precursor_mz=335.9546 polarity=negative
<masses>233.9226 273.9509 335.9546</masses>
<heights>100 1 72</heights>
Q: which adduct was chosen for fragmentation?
[M-H]-
Neutral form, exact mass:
336.9620
What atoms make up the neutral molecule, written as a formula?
C10H12BrNO5S
Annotated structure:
CC(O)(CNS(=O)(=O)c1cccc(Br)c1)C(=O)O
Instrument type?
Bruker timsTOF Pro 2
Energy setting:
20 eV
Collision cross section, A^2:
172.8
